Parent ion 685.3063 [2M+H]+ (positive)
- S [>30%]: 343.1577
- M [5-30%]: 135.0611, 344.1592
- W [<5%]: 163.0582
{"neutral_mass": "342.1492", "formula": "C18H19FN4O2", "instrument": "Bruker timsTOF Pro 2", "collision_energy": "20/40/60 eV combined", "ccs": "260.8"}
